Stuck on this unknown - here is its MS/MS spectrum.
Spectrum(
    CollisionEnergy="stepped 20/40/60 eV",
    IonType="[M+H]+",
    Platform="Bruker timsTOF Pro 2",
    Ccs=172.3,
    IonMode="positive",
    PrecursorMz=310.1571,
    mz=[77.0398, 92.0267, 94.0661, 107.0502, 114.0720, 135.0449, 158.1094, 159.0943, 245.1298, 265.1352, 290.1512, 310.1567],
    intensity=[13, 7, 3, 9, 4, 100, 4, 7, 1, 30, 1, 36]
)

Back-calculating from [M+H]+, 310.1571 - 1.0073 yields a neutral mass of 309.1498 Da.
Even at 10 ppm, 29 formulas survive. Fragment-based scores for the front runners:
C12H21F2N3O4 -0.6 ppm, 100%
C8H20FN9OS +0.9 ppm, 100%
C13H25FNO4P -2.3 ppm, 100%
C14H25ClFNO3 -2.8 ppm, 98%
C15H20FN3O3 +3.1 ppm, 100%
Both C15H20FN3O3 and C12H21F2N3O4 account for the product ions equally. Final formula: C15H20FN3O3 (+3.1 ppm, RDBE 7).
Interpretation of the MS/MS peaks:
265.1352 C14H18FN2O2+, loss of formamide (or NH3 + CO) (CH3NO)
159.0943 C7H12FN2O+, loss of C8H9NO2
158.1094 C7H13FN3+, loss of C8H8O3
114.0720 C6H9FN+, loss of C9H12N2O3
Fragment-to-structure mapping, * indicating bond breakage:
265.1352 *CN1CC(F)CC1CNC(=O)c1ccc(OC)cc1
159.0943 *CC1CC(F)CN1CC(N)=O
114.0720 *CC1CC(F)CN1C*
Structure: O=C(N)CN1CC(F)CC1CNC(=O)c1ccc(OC)cc1 (C15H20FN3O3).
